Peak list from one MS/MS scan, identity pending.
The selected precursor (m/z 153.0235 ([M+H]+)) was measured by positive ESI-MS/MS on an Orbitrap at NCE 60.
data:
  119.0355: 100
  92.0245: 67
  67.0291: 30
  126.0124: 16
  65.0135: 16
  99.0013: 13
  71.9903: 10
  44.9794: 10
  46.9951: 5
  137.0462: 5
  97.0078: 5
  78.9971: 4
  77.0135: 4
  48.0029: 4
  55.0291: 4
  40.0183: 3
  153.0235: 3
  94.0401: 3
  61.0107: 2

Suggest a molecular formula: C5H4N4S. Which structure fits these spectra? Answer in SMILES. Sc1ncnc2nc[nH]c12. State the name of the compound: mercaptopurine.
